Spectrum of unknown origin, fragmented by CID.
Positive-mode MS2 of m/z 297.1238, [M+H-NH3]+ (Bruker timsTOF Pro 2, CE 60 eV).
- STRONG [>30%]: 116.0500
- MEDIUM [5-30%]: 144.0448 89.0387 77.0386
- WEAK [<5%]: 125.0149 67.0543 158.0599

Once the [M+H-NH3]+ adduct is accounted for, M = 297.1238 + 16.0193 = 313.1431 Da.
At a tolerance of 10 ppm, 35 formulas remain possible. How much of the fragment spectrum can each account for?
C17H19N3O3 +1.4 ppm, 100%
C14H20FN3O4 -2.3 ppm, 100%
C15H16FN7 -6.5 ppm, 100%
C13H15N9O +10.0 ppm, 100%
C17H19N3O3 or C15H16FN7? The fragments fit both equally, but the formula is C17H19N3O3 (+1.4 ppm, RDBE 10).
My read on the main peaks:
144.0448 C9H6NO+, loss of C8H11NO2
116.0500 C8H6N+, loss of C9H11NO3
77.0386 C6H5+, loss of C11H12N2O3; phenyl
Which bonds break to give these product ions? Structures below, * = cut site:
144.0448 *c1nc(-c2ccccc2)oc1*
77.0386 *c1ccccc1
What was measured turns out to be c1ccccc1-c1nc(C(=O)NC2CCC(C(N)=O)C2)c(C)o1, i.e. C17H19N3O3.
